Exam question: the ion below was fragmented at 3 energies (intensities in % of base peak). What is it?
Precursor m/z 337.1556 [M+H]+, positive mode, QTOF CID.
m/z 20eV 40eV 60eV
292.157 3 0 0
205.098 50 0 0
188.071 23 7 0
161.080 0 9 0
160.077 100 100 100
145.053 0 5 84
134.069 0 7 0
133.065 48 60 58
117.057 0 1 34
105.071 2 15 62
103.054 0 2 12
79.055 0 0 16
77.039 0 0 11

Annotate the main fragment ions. 205.098 C11H13N2O2+, 188.071 C11H10NO2+, 160.077 C10H10NO+, 145.053 C9H7NO+, 133.065 C9H9O+, 117.057 C8H7N+, 105.071 C8H9+, 103.054 C8H7+. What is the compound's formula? C20H20N2O3. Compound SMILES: c1(OC)ccc2[nH]cc(CC(=O)NC3CCc4c(O)cccc43)c2c1.
